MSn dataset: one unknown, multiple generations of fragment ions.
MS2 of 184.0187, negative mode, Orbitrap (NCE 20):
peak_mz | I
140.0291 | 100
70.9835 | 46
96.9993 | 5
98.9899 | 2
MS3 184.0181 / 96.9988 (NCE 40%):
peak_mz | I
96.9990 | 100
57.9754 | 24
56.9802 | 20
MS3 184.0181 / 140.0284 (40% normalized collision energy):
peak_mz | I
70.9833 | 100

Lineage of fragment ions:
C6H6N3O2S-, minus CO2 gives C5H6N3S-
ADDUCT	[M-H]-
FORMULA	C6H7N3O2S
SMILES	O=C(O)C1CSc2cnnn2C1
NAME	5H,6H,7H-[1,2,3]triazolo[4,3-b][1,3]thiazine-6-carboxylic acid
